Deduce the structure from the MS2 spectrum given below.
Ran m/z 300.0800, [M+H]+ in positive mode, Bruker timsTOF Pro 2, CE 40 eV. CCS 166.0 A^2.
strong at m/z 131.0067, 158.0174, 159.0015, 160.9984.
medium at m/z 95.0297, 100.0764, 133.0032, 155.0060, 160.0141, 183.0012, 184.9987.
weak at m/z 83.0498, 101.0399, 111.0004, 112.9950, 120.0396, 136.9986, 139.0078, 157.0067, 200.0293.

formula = C14H15ClFNO3
name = 3-(4-chloro-3-fluorophenyl)-3-(pent-4-enamido)propanoic acid
smiles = C=CCCC(=O)NC(CC(=O)O)c1ccc(Cl)c(F)c1
